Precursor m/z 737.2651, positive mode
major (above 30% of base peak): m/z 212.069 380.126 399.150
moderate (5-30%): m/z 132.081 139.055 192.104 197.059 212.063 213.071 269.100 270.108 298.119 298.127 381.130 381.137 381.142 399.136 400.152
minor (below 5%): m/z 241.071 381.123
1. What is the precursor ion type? [2M+Na]+
2. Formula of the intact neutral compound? C20H20FNO4
3. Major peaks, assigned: 212.069 C11H11NNaO2+, 139.055 C8H8FO+, 132.081 C9H10N+
4. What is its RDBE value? 11
5. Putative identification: methyl 2-[2-(3-fluorophenoxy)propanoyl]-1,2,3,4-tetrahydroisoquinoline-1-carboxylate
6. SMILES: COC(=O)C1c2ccccc2CCN1C(=O)C(C)Oc1cccc(F)c1
7. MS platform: Bruker timsTOF Pro 2
8. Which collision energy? 60 eV
9. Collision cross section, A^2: 260.5
